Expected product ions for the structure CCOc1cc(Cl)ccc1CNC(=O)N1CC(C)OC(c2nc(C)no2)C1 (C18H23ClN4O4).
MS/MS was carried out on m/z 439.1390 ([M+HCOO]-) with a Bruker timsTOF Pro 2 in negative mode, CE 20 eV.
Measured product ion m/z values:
125.0357 60 C5H5N2O2-
138.0672 11 C6H8N3O-
182.0933 44 C8H12N3O2-
210.0321 6 C10H9ClNO2-
267.0910 17 C13H16ClN2O2-
309.1016 3 C15H18ClN2O3-
393.1335 100 C18H22ClN4O4-
